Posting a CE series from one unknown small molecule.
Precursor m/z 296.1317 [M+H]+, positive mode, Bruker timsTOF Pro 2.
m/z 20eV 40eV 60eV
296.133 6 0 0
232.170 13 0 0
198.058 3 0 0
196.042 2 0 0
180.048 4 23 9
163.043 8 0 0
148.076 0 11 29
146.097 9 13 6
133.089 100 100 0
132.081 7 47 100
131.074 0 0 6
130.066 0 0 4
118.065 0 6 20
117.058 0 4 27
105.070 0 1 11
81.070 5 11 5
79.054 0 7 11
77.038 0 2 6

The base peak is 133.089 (C9H11N+) when the collision energy is low and 132.081 (C9H10N+) when it is high.
Q: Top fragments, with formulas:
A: 180.048 C9H10NOS+, 133.089 C9H11N+, 132.081 C9H10N+, 118.065 C8H8N+, 117.058 C8H7N+, 105.070 C8H9+, 81.070 C6H9+, 79.054 C6H7+
Q: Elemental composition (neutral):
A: C15H21NO3S
Q: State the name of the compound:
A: 7-methyl-1-[2-(oxolan-2-yl)ethanesulfonyl]-2,3-dihydro-1H-indole
Q: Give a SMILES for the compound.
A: Cc1cccc2c1N(S(=O)(=O)CCC1CCCO1)CC2
